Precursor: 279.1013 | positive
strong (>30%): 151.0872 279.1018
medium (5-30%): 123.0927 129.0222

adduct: [M+H]+
neutral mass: 278.0934
formula: C13H15ClN4O
rdbe: 8
smiles: Cc1nn(C)c(C)c1CC(=O)Nc1cc(Cl)ccn1
instrument: Bruker timsTOF Pro 2
collision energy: 20 eV
ccs: 165.6
